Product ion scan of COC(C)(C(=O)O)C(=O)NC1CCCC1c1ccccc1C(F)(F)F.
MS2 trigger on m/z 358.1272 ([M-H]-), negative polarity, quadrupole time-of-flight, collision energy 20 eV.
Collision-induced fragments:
'102.0570' '6' "C4H8NO2-"
'168.0818' '2' "C12H10N-"
'228.1000' '8' "C12H13F3N-"
'298.1069' '100' "C15H15F3NO2-"
'314.1390' '66' "C16H19F3NO2-"
'358.1277' '10' "C17H19F3NO4-"
CCS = 177.0
